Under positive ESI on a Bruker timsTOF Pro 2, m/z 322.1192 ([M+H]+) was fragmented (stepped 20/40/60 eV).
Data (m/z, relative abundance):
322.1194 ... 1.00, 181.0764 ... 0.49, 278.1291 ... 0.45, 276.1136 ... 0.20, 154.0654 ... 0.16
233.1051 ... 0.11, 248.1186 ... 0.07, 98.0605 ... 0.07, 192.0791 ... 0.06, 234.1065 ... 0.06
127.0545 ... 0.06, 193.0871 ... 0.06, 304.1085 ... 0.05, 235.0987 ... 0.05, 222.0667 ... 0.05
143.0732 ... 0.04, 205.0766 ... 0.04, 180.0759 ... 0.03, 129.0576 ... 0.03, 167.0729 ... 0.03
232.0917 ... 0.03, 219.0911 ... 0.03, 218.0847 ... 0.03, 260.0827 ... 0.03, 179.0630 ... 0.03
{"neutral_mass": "321.1113", "precursor_ion": "C18H16N3O3+", "fragments": "304.1085 C18H14N3O2+, 278.1291 C17H16N3O+, 276.1136 C17H14N3O+, 248.1186 C16H14N3+, 154.0654 C11H8N+, 129.0576 C9H7N+", "neutral_losses": "H2O (water) to 304.1085; CO2 (carbon dioxide) to 278.1291; CH2O2 (formic acid (or H2O + CO)) to 276.1136", "formula": "C18H15N3O3", "rdbe": "13", "groups": "carboxylic acid, benzene ring, pyridine, pyrimidine", "smiles": "Cc1nc(C=Cc2ccc3cnccc3c2)[nH]c(=O)c1CC(=O)O"}
